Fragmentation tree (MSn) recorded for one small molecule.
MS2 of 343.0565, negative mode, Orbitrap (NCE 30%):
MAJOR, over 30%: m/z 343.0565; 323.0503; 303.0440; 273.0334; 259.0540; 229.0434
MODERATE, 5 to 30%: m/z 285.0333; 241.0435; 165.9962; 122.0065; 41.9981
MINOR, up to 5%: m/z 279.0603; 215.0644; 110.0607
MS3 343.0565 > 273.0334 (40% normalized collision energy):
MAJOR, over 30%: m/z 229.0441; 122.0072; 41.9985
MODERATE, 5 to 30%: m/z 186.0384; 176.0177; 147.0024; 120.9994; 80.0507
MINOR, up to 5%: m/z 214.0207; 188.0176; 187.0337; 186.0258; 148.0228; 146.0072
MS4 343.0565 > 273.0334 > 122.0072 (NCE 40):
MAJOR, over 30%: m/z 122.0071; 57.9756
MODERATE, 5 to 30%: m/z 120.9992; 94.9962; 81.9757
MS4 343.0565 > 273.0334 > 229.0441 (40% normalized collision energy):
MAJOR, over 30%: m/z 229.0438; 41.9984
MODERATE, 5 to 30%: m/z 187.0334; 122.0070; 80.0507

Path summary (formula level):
C14H13F2N2O4S- -(CH4F2O)-> C13H9N2O3S- -(C7H5NO3)-> C6H4NS-
C14H13F2N2O4S- -(CH4F2O)-> C13H9N2O3S- -(CO2)-> C12H9N2OS-
What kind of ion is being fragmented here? [M-H]-. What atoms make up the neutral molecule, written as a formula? C14H14F2N2O4S. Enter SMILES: O=C(NC1CCOCCC1(F)F)c1cc2sc(C(=O)O)cc2[nH]1.
